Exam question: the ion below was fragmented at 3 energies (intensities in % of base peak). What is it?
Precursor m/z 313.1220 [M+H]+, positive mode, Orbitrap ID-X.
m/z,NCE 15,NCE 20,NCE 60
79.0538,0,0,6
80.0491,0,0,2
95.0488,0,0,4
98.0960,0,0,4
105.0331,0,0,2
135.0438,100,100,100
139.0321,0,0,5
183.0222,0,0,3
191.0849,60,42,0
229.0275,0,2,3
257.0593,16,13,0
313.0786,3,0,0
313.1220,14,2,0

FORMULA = C14H20N2O4S
NAME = N-(1,3-benzodioxol-5-ylmethyl)-1-azepanesulfonamide
SMILES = C1CCCCCN1S(=O)(=O)NCc1ccc2c(c1)OCO2
